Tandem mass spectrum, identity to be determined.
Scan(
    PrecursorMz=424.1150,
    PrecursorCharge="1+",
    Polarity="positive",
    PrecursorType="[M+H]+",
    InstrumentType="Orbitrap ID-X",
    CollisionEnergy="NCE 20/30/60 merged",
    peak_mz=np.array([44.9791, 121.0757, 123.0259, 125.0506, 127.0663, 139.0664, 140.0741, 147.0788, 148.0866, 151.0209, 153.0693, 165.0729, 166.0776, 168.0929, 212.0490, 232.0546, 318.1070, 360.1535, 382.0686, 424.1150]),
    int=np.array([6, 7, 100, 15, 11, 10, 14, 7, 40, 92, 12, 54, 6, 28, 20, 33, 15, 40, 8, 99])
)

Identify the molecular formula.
C19H22FN3O3S2
Deduced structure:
CC(C)Sc1ccc(CC(=O)Nc2cc3c(cc2F)N(C)S(=O)(=O)N3C)cc1
